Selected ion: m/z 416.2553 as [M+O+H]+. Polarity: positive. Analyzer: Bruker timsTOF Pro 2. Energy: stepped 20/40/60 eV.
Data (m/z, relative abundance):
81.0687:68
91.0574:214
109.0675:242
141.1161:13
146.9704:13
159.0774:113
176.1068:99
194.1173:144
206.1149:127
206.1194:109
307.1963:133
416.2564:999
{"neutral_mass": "399.2522", "precursor_ion": "C23H34N3O4+", "fragments": "206.1194 C12H16NO2+, 194.1173 C11H16NO2+, 176.1068 C11H14NO+, 109.0675 C7H9O+, 81.0687 C6H9+", "formula": "C23H33N3O3", "rdbe": "9", "groups": "amide; lactam; alcohol; tertiary amine; benzene ring; pyrrolidine", "smiles": "O=C(NCC1CC(O)CN1Cc1ccccc1)C1CCCCC1N1CCCC1=O", "name": "rac-(1R,2S)-N-[(1-benzyl-4-hydroxypyrrolidin-2-yl)methyl]-2-(2-oxopyrrolidin-1-yl)cyclohexane-1-carboxamide"}
